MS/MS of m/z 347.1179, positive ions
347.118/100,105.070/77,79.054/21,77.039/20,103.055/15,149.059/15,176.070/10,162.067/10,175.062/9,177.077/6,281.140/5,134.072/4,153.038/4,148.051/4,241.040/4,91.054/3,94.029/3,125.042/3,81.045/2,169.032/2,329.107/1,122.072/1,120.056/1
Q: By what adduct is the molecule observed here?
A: [M+H]+
Q: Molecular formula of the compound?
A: C16H18N4O3S
Q: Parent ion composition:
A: C16H19N4O3S+
Q: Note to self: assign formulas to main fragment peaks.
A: 177.077 C8H9N4O+; 175.062 C8H7N4O+; 162.067 C8H8N3O+; 153.038 C8H9OS+; 134.072 C7H8N3+; 105.070 C8H9+; 103.055 C8H7+; 77.039 C6H5+
Q: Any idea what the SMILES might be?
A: Cc1ccc(C)c(S(=O)(=O)NCCc2nnc(-c3ccco3)[nH]2)c1
Q: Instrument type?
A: Bruker timsTOF Pro 2
Q: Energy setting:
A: stepped 20/40/60 eV
Q: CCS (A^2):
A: 179.9
